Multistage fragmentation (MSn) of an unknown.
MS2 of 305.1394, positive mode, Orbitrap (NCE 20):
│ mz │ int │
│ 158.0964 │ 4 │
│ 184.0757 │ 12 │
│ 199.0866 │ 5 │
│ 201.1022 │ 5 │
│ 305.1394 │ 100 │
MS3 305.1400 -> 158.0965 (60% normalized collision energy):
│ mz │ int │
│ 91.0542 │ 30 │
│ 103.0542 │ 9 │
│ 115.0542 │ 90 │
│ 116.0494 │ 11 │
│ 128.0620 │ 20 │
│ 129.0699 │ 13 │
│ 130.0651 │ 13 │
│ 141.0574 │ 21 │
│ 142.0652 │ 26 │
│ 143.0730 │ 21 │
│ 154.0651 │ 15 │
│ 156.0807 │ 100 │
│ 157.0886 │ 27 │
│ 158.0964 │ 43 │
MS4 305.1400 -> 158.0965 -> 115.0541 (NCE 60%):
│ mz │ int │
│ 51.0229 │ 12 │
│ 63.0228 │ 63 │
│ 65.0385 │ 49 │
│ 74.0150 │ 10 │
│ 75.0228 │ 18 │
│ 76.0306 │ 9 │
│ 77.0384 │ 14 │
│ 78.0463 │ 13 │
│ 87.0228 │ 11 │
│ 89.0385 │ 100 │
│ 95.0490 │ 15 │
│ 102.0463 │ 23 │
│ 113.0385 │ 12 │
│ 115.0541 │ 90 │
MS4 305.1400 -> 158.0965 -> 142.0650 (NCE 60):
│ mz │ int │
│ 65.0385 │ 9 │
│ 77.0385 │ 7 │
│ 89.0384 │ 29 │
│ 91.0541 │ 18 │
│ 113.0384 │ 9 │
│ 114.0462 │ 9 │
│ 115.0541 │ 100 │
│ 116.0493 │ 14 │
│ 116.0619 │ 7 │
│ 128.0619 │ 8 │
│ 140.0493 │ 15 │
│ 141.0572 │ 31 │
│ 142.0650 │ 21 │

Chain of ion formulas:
C18H17N4O+ -(C7H5N3O)-> C11H12N+ -(C2H5N)-> C9H7+
C18H17N4O+ -(C7H5N3O)-> C11H12N+ -(CH4)-> C10H8N+
1. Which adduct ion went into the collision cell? [M+H]+
2. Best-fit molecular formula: C18H16N4O
3. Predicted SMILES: Cc1ccc2nc(C)c(C(=O)NN=Cc3cccnc3)cc2c1
